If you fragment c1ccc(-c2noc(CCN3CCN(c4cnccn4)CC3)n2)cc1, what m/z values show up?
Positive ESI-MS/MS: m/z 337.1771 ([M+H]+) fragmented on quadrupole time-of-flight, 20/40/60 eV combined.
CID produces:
mzs: [337.177, 177.115, 162.091, 148.088, 147.068, 146.072, 134.072, 122.072, 120.056, 82.067, 79.030]
intensities: [6, 100, 8, 33, 2, 2, 2, 18, 3, 4, 3]
assignment: ["C18H21N6O+", "C9H13N4+", null, "C8H10N3+", "C7H7N4+", "C8H8N3+", "C7H8N3+", "C6H8N3+", "C6H6N3+", "C5H8N+", "C4H3N2+"]
